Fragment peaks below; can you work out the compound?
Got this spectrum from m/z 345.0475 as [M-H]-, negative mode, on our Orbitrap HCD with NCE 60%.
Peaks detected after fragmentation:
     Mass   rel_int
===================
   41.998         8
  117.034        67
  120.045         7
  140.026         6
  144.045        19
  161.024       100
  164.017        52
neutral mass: 346.0543
diagnostic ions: 41.998 = cyanate
formula: C17H15ClN2O2S
rdbe: 11
groups: amide; benzene ring; pyridine; thiophene; aryl chloride
smiles: Cc1cc2c(=O)n(CC(=O)Nc3cc(Cl)ccc3C)ccc2s1
